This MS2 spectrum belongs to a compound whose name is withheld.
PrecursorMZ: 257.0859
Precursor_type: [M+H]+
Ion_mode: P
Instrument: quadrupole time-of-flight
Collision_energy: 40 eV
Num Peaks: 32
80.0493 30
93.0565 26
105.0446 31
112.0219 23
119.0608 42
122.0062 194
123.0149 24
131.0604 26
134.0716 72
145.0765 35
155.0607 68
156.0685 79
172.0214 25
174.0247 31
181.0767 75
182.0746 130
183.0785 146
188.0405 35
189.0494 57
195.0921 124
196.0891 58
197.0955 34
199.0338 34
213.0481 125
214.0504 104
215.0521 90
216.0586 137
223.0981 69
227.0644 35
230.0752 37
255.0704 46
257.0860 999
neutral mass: 256.0783
precursor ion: C13H13N4S+
fragments: 230.0752 C12H12N3S+, 216.0586 C11H10N3S+, 215.0521 C11H9N3S+, 213.0481 C12H9N2S+, 199.0338 C11H7N2S+, 134.0716 C7H8N3+, 122.0062 C6H4NS+, 105.0446 C6H5N2+
neutral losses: CHN (hydrogen cyanide) to 230.0752, C2H3N (acetonitrile) to 216.0586
formula: C13H12N4S
rdbe: 10
groups: nitrile, thioether, pyridine
smiles: Cc1nnc(SCc2ccncc2)c(C#N)c1C
name: 5,6-dimethyl-3-{[(pyridin-4-yl)methyl]sulfanyl}pyridazine-4-carbonitrile
